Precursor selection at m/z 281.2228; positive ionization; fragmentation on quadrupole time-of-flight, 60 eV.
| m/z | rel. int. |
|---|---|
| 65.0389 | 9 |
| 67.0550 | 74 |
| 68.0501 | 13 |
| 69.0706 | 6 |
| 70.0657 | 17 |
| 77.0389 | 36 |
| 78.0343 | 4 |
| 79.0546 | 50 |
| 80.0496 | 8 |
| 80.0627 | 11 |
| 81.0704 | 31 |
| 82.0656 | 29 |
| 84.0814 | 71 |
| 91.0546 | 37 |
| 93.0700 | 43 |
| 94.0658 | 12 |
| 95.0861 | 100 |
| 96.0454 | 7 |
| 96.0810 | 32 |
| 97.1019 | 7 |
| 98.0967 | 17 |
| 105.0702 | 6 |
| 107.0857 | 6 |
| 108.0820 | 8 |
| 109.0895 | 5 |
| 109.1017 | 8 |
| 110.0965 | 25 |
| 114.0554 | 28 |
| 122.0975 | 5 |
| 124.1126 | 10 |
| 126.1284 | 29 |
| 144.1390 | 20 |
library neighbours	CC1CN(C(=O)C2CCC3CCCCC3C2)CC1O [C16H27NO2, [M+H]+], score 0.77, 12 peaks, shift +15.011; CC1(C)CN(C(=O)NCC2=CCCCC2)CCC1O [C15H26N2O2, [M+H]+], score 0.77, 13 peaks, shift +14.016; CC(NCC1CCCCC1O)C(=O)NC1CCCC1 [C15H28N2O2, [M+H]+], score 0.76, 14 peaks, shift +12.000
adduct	[M+H]+
formula	C16H28N2O2
smiles	C1CC=C(CNC(=O)N2CCC(CC)(CO)CC2)CC1
